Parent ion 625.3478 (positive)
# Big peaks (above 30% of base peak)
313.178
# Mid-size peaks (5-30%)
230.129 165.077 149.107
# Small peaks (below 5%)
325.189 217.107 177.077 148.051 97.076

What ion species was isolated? [2M+H]+. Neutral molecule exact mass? 312.1699. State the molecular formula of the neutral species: C16H20N6O. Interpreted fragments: 313.178 C16H21N6O+, 217.107 C11H13N4O+, 165.077 C7H9N4O+, 149.107 C9H13N2+. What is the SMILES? Cn1nccc1C1CCCCN1Cc1cc(=O)n2nccc2[nH]1. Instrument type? Bruker timsTOF Pro 2. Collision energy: stepped 20/40/60 eV. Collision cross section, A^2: 237.2.
